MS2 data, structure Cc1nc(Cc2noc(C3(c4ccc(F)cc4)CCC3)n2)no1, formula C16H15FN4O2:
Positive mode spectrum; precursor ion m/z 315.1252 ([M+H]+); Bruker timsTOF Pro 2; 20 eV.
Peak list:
mz,intensity,formula
121.046,18,C8H6F+
135.061,28,C9H8F+
149.077,76,C10H10F+
164.088,6,
177.076,6,
192.083,24,
218.073,23,
273.115,4,C14H14FN4O+
287.094,43,C14H12FN4O2+
297.114,3,C16H14FN4O+
315.126,100,C16H16FN4O2+
CCS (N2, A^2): 167.9
